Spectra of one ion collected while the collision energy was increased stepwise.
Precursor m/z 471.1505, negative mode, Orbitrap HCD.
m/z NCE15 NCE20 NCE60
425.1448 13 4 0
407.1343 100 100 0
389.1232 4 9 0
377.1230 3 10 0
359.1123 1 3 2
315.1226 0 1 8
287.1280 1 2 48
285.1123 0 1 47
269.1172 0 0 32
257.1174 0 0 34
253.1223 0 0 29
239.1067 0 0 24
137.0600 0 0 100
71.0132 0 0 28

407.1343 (C20H23O9-) dominates at low energy and 137.0600 (C8H9O2-) at high energy.
{"adduct": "[M+HCOO]-", "fragments": "425.1448 C20H25O10-; 407.1343 C20H23O9-; 377.1230 C19H21O8-; 287.1280 C17H19O4-; 285.1123 C17H17O4-; 257.1174 C16H17O3-; 137.0600 C8H9O2-; 71.0132 C3H3O2-", "formula": "C20H26O10", "class": "Lipids and lipid-like molecules / Prenol lipids", "np_class": "Terpenoids; Triterpenoids; Quassinoids", "name": "yadanziolide A", "smiles": "CC1=CC(=O)C(O)C2(C)C1CC1OC(=O)C(O)C3(O)C4(CO)OCC13C2C(O)C4O"}
